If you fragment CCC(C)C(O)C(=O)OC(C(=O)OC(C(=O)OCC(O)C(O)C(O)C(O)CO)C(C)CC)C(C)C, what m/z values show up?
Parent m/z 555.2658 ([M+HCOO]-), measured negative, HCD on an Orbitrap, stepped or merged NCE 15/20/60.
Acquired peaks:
LARGE (>30%): [117.0554; 131.0710]
MEDIUM (5-30%): [85.0655; 231.1228; 281.1226; 295.1379; 345.1896]
SMALL (<5%): [71.0499]
